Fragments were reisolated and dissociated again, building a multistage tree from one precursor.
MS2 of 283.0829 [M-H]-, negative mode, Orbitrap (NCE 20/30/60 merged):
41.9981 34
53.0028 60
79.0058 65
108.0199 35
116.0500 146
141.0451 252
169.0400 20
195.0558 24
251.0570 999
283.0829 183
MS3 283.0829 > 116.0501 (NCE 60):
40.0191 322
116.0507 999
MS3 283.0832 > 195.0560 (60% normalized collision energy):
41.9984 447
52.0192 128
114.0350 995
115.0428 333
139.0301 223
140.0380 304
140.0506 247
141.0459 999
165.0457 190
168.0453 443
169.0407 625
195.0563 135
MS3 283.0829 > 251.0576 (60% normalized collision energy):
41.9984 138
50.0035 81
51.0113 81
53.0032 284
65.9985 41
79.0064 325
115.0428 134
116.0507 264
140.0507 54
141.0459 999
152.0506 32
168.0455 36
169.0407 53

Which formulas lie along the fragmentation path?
C14H11N4O3- -(C6H5N3O3)-> C8H6N-
C14H11N4O3- -(CH4O)-> C13H7N4O2-
Q: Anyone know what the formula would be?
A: C14H12N4O3
Q: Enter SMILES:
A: COC(=O)c1[nH]ncc1NC(=O)c1ccc2cc[nH]c2c1
